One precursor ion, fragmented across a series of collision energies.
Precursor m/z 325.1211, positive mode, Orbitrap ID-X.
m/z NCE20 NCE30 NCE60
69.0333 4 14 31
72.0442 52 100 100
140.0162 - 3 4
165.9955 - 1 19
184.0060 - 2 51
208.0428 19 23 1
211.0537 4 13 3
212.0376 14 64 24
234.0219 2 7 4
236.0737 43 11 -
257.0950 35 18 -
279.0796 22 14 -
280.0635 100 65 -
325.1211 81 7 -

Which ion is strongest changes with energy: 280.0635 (C13H14NO4S+) at the low end, 72.0442 (C3H6NO+) at the high end.
ADDUCT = [M+H]+
FRAGMENTS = 280.0635 C13H14NO4S+, 279.0796 C13H15N2O3S+, 257.0950 C11H17N2O3S+, 236.0737 C12H14NO2S+, 212.0376 C9H10NO3S+, 211.0537 C9H11N2O2S+, 208.0428 C10H10NO2S+, 72.0442 C3H6NO+
FORMULA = C15H20N2O4S
NAME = ethyl 2-[(cyclopropylcarbonyl)amino]-5-[(dimethylamino)carbonyl]-4-methyl-3-thiophenecarboxylate
SMILES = CCOC(=O)c1c(NC(=O)C2CC2)sc(C(=O)N(C)C)c1C
